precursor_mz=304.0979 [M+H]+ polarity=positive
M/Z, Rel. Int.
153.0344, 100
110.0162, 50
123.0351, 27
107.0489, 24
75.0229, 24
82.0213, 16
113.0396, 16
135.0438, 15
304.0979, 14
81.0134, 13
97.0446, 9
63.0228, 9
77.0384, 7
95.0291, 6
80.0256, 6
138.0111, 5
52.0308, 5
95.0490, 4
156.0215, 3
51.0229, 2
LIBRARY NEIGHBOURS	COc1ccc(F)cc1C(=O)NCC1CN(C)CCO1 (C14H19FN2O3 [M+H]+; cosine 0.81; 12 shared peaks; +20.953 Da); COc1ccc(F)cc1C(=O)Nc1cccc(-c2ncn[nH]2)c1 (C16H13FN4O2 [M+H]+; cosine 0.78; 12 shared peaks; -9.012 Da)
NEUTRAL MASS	303.0907
FORMULA	C16H14FNO4
DIAGNOSTIC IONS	135.0438 = methylenedioxybenzyl or methoxybenzoyl, 77.0384 = phenyl
SMILES	COc1ccc(F)cc1C(=O)NCc1ccc(C(=O)O)cc1
INSTRUMENT	Orbitrap ID-X, MSn scans merged into one pseudo-MS2
COLLISION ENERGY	merged NCE 20/30/40/60
